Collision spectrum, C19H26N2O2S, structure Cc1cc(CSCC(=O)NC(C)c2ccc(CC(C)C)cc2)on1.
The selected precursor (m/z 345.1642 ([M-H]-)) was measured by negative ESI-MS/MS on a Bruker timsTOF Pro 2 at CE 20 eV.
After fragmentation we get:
101.007:45 108.045:4 218.155:100 248.111:8 258.150:65 304.136:5 311.177:23 345.165:50
